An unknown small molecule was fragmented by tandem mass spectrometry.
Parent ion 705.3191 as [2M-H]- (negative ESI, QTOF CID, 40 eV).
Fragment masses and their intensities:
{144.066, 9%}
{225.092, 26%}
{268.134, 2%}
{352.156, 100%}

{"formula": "C21H23NO4", "groups": "carboxylic acid; amide; benzene ring; morpholine", "smiles": "O=C(O)CC1CN(C(=O)CC(c2ccccc2)c2ccccc2)CCO1"}
